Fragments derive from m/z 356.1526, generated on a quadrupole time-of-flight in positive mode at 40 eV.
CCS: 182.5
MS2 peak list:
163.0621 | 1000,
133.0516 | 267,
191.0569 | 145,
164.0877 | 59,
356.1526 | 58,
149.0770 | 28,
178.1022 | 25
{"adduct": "[M+H]+", "formula": "C18H18FN5O2", "smiles": "CC1c2c(F)cccc2CCN1C(=O)Cn1cnc2c(cnn2C)c1=O"}
